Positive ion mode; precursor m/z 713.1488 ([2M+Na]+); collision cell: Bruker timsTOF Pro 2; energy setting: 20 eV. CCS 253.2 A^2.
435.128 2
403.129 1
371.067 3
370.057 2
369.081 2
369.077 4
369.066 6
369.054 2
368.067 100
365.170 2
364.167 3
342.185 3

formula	C16H15N3O4S
precursor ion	C32H30N6NaO8S2+
fragments	368.067 C16H15N3NaO4S+
rdbe	11
